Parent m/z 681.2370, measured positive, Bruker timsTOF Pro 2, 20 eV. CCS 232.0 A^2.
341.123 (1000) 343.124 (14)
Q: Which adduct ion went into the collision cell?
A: [2M+H]+
Q: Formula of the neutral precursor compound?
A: C15H15F3N4O2
Q: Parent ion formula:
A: C30H31F6N8O4+
Q: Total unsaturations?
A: 9
